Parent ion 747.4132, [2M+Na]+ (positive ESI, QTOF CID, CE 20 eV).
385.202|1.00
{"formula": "C19H27FN4O2", "precursor_ion": "C38H54F2N8NaO4+"}
